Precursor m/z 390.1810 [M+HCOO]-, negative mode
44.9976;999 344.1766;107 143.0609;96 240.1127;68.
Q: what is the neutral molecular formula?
C22H23N3O
Elemental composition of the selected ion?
C23H24N3O3-
Interpreted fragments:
344.1766 C22H22N3O-; 240.1127 C14H14N3O-; 143.0609 C9H7N2-
How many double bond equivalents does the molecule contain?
13
Give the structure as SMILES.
Cc1ccccc1Cn1cc(-c2ccncc2)cc1C(=O)NCC1CC1
Name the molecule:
N-(CYCLOPROPYLMETHYL)-1-[(2-METHYLPHENYL)METHYL]-4-(PYRIDIN-4-YL)-1H-PYRROLE-2-CARBOXAMIDE
Instrument:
Orbitrap ID-X
Collision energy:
stepped or merged NCE 15/20/60
